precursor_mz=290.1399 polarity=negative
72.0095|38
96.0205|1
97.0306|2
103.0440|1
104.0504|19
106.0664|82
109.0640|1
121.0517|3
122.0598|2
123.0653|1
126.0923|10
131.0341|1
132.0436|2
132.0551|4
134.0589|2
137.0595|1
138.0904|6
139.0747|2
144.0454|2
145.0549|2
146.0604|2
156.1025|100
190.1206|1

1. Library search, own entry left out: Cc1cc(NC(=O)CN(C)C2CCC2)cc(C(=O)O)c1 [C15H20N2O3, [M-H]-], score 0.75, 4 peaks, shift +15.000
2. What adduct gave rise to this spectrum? [M-H]-
3. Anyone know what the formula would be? C16H21NO4
4. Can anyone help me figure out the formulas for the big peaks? 156.1025 C8H14NO2-, 138.0904 C8H12NO-, 126.0923 C7H12NO-, 106.0664 C7H8N-, 104.0504 C7H6N-, 72.0095 C2H2NO2-
5. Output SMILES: Cc1ccc(NC(=O)C2OCCC2C(C)C)cc1C(=O)O
6. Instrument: Bruker timsTOF Pro 2
7. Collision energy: 60 eV
8. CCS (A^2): 181.3
